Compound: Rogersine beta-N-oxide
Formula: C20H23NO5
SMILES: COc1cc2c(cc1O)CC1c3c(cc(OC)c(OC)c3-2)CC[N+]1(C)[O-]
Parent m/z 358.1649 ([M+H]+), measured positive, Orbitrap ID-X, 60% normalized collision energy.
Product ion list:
{"ms2": {"235.0757": [49, "C16H11O2+"], "236.0835": [100, "C16H12O2+"], "240.0784": [64, "C15H12O3+"], "247.0756": [51, "C17H11O2+"], "248.0838": [36, "C17H12O2+"], "251.0704": [49, "C16H11O3+"], "252.0785": [55, "C16H12O3+"], "253.0861": [41, "C16H13O3+"], "255.1017": [45, "C16H15O3+"], "264.0782": [74, "C17H12O3+"], "265.0862": [86, "C17H13O3+"], "281.0816": [39, "C17H13O4+"]}}
